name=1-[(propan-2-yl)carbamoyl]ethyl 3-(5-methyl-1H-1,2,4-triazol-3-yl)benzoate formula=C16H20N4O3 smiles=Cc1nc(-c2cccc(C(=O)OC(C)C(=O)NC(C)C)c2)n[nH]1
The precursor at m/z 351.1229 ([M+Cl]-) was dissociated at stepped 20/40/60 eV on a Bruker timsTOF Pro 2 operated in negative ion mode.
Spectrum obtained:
mz           height
158.0713     23
183.0649     3
202.0608     35
202.0722     5
315.1470     100
Collision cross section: 183.6
